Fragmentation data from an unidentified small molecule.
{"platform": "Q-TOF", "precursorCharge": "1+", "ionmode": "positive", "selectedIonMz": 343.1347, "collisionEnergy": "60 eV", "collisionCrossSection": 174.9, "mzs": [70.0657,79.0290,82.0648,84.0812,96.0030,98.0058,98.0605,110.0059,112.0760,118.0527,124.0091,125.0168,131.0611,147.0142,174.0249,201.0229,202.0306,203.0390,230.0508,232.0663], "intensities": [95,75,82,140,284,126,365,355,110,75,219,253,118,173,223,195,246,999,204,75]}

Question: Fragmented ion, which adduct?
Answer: [M+H]+
Question: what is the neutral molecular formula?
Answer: C16H18N6OS
Question: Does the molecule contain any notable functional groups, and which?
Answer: lactam, aniline nitrogen, thiophene
Question: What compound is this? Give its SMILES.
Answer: CN1CC(N(C)c2ccc3nnc(-c4ccsc4)n3n2)CCC1=O
